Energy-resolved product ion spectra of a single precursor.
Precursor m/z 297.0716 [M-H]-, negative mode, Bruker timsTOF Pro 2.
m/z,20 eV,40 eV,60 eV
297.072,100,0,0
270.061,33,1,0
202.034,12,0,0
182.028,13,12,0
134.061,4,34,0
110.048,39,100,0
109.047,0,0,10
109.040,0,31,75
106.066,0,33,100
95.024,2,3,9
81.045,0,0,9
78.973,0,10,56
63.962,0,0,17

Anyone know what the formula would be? C13H15FN2O3S. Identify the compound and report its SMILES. Cc1ccc(CS(=O)(=O)Nc2onc(C)c2C)c(F)c1. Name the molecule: N-(3,4-dimethyl-1,2-oxazol-5-yl)-1-(2-fluoro-4-methylphenyl)methanesulfonamide.
